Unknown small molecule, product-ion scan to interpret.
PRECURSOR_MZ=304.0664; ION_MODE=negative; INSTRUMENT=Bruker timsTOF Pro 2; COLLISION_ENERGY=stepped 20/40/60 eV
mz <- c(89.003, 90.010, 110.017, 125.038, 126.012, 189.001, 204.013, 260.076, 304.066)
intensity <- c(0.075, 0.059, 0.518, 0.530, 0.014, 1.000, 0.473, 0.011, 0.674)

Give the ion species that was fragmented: [M-H]-
Chemical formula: C12H16FNO5S
Best-matching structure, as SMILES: COc1cc(S(=O)(=O)NC(C(=O)O)C(C)C)ccc1F
